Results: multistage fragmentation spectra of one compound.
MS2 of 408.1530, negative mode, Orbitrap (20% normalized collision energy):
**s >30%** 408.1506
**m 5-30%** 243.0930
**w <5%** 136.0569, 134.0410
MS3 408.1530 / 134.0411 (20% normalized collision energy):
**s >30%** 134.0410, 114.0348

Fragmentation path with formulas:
C23H20F2N3O2-, minus C15H15FN2O2 gives C8H5FN-
ADDUCT: [M-H]-
FORMULA: C23H21F2N3O2
SMILES: Cc1cc(CNC(=O)c2cncc(C(=O)NCc3ccc(F)c(C)c3)c2)ccc1F
